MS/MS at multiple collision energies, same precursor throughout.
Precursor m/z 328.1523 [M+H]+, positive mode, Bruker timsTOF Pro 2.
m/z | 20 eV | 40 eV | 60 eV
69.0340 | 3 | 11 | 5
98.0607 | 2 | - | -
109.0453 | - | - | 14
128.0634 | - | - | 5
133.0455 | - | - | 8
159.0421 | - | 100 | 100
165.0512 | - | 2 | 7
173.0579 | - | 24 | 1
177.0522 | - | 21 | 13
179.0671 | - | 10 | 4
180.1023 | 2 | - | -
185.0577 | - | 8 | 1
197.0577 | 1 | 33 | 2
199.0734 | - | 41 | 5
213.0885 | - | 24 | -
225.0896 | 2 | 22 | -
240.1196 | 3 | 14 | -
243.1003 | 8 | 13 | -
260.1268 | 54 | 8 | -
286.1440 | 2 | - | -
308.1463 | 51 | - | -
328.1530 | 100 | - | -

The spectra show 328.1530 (C17H21F3NO2+) as the strongest signal at low energy, with 159.0421 (C8H6F3+) taking its place at high energy.
- Peak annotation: 308.1463 C17H20F2NO2+, 260.1268 C13H17F3NO+, 243.1003 C13H14F3O+, 240.1196 C13H16F2NO+, 225.0896 C13H12F3+, 213.0885 C12H12F3+, 199.0734 C11H10F3+, 197.0577 C11H8F3+
- Elemental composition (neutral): C17H20F3NO2
- Compound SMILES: O=C(NCC1(c2cccc(C(F)(F)F)c2)CCOCC1)C1CC1
